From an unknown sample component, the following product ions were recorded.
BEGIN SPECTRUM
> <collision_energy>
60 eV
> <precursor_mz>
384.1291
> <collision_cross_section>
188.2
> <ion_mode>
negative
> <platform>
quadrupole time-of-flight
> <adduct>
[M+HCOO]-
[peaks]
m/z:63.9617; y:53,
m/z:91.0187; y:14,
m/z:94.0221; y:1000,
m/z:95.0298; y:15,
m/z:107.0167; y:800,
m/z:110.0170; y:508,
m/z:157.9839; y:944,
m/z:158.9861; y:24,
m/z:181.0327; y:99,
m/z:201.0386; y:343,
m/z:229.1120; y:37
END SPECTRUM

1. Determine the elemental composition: C17H22FNO3S
2. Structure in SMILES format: CC(C)S(=O)(=O)c1ccc(F)c(C(=O)NCC2CC=CCC2)c1
